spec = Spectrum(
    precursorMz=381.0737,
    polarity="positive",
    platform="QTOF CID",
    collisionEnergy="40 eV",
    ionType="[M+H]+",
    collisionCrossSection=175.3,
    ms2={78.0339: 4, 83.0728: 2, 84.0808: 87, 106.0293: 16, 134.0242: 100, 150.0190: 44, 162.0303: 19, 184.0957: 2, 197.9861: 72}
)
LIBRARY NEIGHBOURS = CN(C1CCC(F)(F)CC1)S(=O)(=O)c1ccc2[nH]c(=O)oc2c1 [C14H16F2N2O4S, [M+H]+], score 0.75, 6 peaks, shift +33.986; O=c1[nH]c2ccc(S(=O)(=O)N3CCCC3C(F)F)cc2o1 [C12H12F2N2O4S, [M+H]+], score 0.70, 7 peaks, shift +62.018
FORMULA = C14H15F3N2O5S
FRAGMENTS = 197.9861 C7H4NO4S+, 106.0293 C6H4NO+, 84.0808 C5H10N+
DIAGNOSTIC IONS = 84.0808 = tetrahydropyridinium (piperidine type)
SMILES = O=c1[nH]c2ccc(S(=O)(=O)N3CCCC(OCC(F)(F)F)C3)cc2o1
